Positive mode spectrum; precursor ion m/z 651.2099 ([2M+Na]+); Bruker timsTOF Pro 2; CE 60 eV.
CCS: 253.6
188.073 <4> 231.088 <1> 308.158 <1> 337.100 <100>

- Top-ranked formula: C14H19FN2O3S
